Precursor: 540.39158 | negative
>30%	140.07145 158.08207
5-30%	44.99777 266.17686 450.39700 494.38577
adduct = [M+HCOO]-
neutral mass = 495.3924
candidate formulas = C22H51ClFN9 (-1.3 ppm), C29H53NO5 (+2.0 ppm), C23H54N5O4P (+4.1 ppm); 14 CHNOPSFCl formulas within 5 ppm
formula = C29H53NO5
fragments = 494.38577 C29H52NO5-, 158.08207 C7H12NO3-, 140.07145 C7H10NO2-
class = Carboxylic acids and derivatives / Amino acids, peptides, and analogues
smiles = CCCCCCCCCCCC(CC1OC(=O)C1CCCCCC)OC(=O)C(CC(C)C)NC=O
name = orlistat
instrument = Orbitrap ID-X
collision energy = NCE 15/20/60 merged
